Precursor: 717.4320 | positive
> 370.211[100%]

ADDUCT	[2M+Na]+
NEUTRAL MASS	347.2209
FORMULA	C19H29N3O3
INSTRUMENT	Bruker timsTOF Pro 2
COLLISION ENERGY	20 eV
CCS	277.8
